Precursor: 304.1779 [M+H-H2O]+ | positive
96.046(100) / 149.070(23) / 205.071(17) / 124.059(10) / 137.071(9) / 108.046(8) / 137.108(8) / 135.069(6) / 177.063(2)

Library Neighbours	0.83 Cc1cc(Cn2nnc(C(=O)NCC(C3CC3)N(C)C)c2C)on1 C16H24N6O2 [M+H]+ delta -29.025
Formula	C15H23N5O3
Precursor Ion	C15H22N5O2+
Smiles	CCC(NC(=O)c1nnn(Cc2cc(C)no2)c1C)C(C)(C)O
Instrument	Bruker timsTOF Pro 2
Collision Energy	40 eV
Ccs	181.2
